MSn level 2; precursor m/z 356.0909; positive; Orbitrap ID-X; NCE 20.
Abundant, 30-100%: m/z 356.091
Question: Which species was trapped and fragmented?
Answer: [M+H]+
Question: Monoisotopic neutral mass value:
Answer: 355.0836
Question: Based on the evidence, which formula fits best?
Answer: C17H14ClN5O2
